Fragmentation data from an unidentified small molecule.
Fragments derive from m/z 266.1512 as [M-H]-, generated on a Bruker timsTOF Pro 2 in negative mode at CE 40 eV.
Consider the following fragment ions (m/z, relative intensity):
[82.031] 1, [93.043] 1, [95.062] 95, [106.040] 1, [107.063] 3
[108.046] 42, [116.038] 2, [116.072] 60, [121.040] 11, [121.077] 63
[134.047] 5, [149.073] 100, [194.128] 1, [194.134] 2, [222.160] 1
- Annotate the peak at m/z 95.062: C5H7N2-
- Loss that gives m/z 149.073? C5H11NO2
- What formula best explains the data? C13H21N3O3
- Compute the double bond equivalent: 5
- Translate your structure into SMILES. CCCN(CC(=O)O)C(=O)C(C)n1nc(C)cc1C
